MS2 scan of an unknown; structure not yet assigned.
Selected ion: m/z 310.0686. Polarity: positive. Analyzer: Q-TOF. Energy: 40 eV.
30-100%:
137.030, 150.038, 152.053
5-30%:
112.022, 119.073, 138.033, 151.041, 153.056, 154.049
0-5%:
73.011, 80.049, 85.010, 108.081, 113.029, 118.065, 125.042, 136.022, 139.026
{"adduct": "[M+H]+", "formula": "C13H15N3O2S2", "smiles": "Cc1cnc(C(NS(=O)(=O)c2cccnc2)C2CC2)s1"}
